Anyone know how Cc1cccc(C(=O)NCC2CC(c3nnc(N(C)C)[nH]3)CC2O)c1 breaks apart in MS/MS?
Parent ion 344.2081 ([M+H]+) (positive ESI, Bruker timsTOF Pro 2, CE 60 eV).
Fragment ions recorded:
Strong: m/z 91.055 [C7H7+] 119.050 [C8H7O+] 175.098 [C9H11N4+]
Medium: m/z 161.083 [C8H9N4+] 163.099 [C8H11N4+] 179.130 [C9H15N4+] 191.130 [C10H15N4+]
Weak: m/z 77.039 [C6H5+]
Collision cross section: 186.3
